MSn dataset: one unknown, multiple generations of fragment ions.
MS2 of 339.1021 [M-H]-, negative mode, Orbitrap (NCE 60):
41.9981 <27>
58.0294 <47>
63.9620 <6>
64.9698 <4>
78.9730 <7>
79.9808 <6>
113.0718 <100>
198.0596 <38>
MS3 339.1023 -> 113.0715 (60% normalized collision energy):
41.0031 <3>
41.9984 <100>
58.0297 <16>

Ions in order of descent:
C15H19N2O5S- -(C10H10O4S)-> C5H9N2O-
Formula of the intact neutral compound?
C15H20N2O5S
Inferred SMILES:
CC(C)c1ccc(C(=O)O)cc1S(=O)(=O)N1CCNC(=O)CC1
